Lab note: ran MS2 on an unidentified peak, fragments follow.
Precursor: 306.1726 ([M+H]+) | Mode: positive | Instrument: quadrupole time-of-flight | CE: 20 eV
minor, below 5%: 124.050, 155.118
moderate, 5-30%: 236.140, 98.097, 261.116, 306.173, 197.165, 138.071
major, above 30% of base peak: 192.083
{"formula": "C15H20FN5O", "smiles": "C(Cn1cncn1)C(=O)NCC(c1cccc(F)c1)N(C)C", "name": "N-[2-(dimethylamino)-2-(3-fluorophenyl)ethyl]-3-(1H-1,2,4-triazol-1-yl)propanamide"}
